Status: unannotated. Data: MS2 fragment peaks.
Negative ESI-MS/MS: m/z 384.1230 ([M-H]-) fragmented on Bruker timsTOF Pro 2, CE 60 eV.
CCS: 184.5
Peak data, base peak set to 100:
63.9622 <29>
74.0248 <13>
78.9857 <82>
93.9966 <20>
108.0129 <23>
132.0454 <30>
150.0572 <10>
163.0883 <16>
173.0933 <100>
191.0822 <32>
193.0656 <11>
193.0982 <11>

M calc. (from [M-H]-): 384.1230 + 1.0073 = 385.1303 Da
Neutral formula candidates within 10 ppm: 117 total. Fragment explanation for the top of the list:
C16H23N3O6S -1.2 ppm, 100%
C10H24N7O5PS +1.4 ppm, 100%
C14H17F2N7O4 -1.9 ppm, 92%
Tie-break: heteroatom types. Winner C16H23N3O6S (-1.2 ppm, RDBE 7); runner-up C10H24N7O5PS needs more element kinds.
Interpretation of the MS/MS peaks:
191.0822 C10H11N2O2-, loss of C6H11NO4S
173.0933 C7H13N2O3-, loss of C9H9NO3S
132.0454 C8H6NO-, loss of C8H16N2O5S
108.0129 C2H6NO2S-, loss of C14H16N2O4
93.9966 CH4NO2S-, loss of C15H18N2O4
78.9857 CH3O2S-, loss of C15H19N3O4
63.9622 O2S-, loss of C16H22N3O4
The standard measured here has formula C16H23N3O6S and structure CS(=O)(=O)N(CC(=O)O)CC1CN(C(=O)CCc2ccncc2)CCO1.
